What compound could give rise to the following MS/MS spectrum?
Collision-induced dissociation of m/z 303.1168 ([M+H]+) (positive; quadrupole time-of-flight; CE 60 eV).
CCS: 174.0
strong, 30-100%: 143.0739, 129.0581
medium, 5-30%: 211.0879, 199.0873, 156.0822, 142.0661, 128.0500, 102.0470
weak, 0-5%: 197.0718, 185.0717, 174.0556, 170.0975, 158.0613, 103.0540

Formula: C16H18N2O2S. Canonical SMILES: CC1(C)CN(C(=O)c2ccc3ncccc3c2)CCS1=O.
